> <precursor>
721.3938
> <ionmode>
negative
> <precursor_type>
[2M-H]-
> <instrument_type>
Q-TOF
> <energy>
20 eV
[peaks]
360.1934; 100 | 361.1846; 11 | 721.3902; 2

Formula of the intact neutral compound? C19H27N3O4
